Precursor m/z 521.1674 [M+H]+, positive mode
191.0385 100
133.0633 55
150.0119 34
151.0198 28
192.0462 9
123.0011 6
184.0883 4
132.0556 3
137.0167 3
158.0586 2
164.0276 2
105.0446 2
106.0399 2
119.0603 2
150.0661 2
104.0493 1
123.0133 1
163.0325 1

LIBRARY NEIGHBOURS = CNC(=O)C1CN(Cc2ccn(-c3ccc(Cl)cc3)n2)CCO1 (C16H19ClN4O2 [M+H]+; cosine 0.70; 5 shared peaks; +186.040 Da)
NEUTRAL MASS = 520.1603
FORMULA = C27H28N4O3S2
PRECURSOR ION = C27H29N4O3S2+
FRAGMENTS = 192.0462 C8H8N4S+; 191.0385 C8H7N4S+; 184.0883 C13H12O+
SMILES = Cc1cc(OCc2nnc(SC3CCCC3)n2-c2cccnc2)ccc1-c1ccc(S(C)(=O)=O)cc1
INSTRUMENT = Orbitrap ID-X
COLLISION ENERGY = NCE 60%
